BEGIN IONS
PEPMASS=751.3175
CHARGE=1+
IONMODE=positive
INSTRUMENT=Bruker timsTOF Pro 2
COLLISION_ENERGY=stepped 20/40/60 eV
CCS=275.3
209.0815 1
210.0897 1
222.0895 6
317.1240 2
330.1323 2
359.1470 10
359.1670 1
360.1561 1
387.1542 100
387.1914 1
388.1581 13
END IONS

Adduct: [2M+Na]+
Formula: C19H20N6O2
Smiles: n1cc(OCc2cccc(C(=O)N3CCCC3c3nnn[nH]3)c2)ccc1C
